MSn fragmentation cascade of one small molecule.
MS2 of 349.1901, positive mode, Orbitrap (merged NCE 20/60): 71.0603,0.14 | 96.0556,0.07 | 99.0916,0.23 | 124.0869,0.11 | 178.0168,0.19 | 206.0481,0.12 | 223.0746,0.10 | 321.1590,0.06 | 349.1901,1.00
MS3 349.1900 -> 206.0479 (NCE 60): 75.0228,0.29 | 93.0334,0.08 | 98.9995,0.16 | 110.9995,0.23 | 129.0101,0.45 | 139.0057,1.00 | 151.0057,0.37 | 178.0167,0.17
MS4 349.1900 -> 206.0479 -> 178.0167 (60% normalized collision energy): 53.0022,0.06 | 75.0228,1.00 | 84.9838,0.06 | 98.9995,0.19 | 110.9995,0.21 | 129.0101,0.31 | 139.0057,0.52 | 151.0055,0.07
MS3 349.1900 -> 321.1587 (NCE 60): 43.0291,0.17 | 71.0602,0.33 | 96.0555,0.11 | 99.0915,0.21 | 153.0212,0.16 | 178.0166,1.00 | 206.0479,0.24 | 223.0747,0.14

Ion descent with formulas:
C17H26ClN6+ -(C2H4)-> C15H22ClN6+
Which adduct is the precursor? [M+H]+
Formula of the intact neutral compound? C17H25ClN6
Give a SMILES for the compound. CCN(CC)c1nc(Nc2ccc(Cl)cc2)nc(N(CC)CC)n1
